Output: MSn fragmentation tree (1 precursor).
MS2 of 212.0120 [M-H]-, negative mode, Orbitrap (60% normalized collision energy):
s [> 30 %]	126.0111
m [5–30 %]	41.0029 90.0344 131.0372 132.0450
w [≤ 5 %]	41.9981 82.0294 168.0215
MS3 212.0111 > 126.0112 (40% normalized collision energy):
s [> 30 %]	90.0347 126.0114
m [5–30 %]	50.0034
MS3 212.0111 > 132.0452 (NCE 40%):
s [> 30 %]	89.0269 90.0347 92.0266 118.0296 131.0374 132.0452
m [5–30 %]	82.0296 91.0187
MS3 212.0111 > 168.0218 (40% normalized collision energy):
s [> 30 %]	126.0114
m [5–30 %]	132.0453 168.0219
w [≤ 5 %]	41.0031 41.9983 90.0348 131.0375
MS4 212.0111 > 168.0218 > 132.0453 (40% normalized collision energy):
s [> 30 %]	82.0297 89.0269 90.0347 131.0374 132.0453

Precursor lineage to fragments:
C9H7ClNO3- -(C3H2O3)-> C6H5ClN-
C9H7ClNO3- -(CHClO2)-> C8H6NO-
C9H7ClNO3- -(CO2)-> C8H7ClNO- -(ClH)-> C8H6NO-
Which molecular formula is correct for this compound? C9H8ClNO3. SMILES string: CC(=O)Nc1cc(Cl)ccc1C(=O)O. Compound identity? 2-acetamido-4-chlorobenzoic acid.
